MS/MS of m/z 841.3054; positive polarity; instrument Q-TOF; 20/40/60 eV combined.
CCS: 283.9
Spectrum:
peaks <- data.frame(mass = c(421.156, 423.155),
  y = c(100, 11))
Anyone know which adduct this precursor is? [2M+H]+. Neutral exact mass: 420.1484. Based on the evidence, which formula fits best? C21H26Cl2N4O. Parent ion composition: C42H53Cl4N8O2+.
